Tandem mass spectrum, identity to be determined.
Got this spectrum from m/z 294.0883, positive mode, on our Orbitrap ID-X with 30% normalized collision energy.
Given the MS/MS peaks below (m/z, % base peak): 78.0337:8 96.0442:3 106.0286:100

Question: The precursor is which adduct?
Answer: [M+H]+
Question: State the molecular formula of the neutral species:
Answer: C16H11N3O3
Question: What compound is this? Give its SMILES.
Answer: O=C(NN=Cc1coc2ccccc2c1=O)c1cccnc1
Question: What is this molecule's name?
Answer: STAT5 Inhibitor
